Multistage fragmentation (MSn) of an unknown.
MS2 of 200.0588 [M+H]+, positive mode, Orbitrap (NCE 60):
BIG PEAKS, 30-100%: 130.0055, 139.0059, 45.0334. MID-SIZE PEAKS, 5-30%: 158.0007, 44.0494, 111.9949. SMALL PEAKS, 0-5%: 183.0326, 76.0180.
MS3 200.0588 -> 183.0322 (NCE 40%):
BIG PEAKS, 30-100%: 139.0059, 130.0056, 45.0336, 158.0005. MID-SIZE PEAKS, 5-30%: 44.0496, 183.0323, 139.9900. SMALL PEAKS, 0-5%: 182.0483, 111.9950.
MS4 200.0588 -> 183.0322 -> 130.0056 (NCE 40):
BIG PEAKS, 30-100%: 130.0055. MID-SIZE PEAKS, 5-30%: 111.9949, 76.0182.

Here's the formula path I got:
C8H11ClN3O+ -(H3N)-> C8H8ClN2O+ -(C3H3N)-> C5H5ClNO+
Write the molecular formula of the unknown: C8H10ClN3O. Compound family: Organoheterocyclic compounds > Pyridines and derivatives > Pyridinecarboxylic acids and derivatives. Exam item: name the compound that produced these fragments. Lazabemide. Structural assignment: NCCNC(=O)c1ccc(Cl)cn1.
